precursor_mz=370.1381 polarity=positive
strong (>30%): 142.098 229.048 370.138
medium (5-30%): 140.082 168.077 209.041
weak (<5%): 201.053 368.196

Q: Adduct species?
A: [M+H]+
Q: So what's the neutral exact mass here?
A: 369.1300
Q: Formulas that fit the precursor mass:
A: C19H22ClF2NO2 (+0.3 ppm), C17H18F3N3O3 (+2.2 ppm), C10H24ClN9S2 (+6.4 ppm), C14H19N5O7 (+6.4 ppm); 93 CHNOPSFCl formulas within 10 ppm
Q: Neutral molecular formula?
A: C17H18F3N3O3
Q: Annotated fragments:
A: 229.048 C11H8F3O2+, 209.041 C11H7F2O2+, 168.077 C7H10N3O2+, 142.098 C6H12N3O+, 140.082 C6H10N3O+
Q: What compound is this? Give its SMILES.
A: O=C(C1CC1c1ccc(OC(F)(F)F)cc1)N1CCN2C(=O)NCC2C1
Q: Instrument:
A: Bruker timsTOF Pro 2
Q: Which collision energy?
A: 20 eV
Q: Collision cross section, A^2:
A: 187.7
